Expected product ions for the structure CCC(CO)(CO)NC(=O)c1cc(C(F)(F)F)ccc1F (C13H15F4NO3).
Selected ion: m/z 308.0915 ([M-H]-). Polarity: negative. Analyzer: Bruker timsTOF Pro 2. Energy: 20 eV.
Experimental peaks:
- BIG PEAKS [30-100%]: 258.0745
- MID-SIZE PEAKS [5-30%]: 163.0189	308.0933
- SMALL PEAKS [0-5%]: 114.0581
